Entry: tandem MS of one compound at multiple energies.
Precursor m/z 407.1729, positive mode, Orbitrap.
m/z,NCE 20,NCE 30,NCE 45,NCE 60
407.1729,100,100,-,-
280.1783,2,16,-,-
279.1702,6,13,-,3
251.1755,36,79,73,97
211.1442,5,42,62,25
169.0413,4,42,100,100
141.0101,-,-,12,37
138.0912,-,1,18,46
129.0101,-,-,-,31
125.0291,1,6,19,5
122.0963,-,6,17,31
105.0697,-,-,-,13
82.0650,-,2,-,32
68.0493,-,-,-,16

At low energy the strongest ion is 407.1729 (C21H28ClN2O4+), but at high energy 169.0413 (C9H10ClO+) outgrows it.
1. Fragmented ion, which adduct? [M+H]+
2. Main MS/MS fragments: 280.1783 C15H24N2O3+; 279.1702 C15H23N2O3+; 251.1755 C14H23N2O2+; 211.1442 C11H19N2O2+; 169.0413 C9H10ClO+; 138.0912 C8H12NO+; 129.0101 C6H6ClO+; 122.0963 C8H12N+
3. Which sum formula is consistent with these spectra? C21H27ClN2O4
4. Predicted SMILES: CN1CC2(CC3CCC(C2)N3C(=O)C(C)(C)Oc2ccc(Cl)cc2)OCC1=O
